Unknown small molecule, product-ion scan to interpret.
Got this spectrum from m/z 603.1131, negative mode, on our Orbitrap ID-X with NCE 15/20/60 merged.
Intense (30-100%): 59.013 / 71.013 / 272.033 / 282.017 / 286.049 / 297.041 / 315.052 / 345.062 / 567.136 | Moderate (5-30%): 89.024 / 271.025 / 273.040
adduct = [M+Cl]-
neutral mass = 568.1428
precursor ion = C25H28ClO15-
fragments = 567.136 C25H27O15-; 297.041 C16H9O6-; 282.017 C15H6O6-; 272.033 C14H8O6-; 59.013 C2H3O2-
neutral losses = ClH (hydrogen chloride) to 567.136
diagnostic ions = 59.013 = acetate or sugar cross-ring ion
formula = C25H28O15
rdbe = 12
class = Organoheterocyclic compounds > Benzopyrans
np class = Shikimates and Phenylpropanoids > Xanthones
groups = phenol, alcohol, methoxy, benzene ring
name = Polygalaxanthone XI
smiles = COc1cc2c(=O)c3c(O)c(C4OC(CO)C(O)C(O)C4OC4OCC(O)(CO)C4O)c(O)cc3oc2cc1O
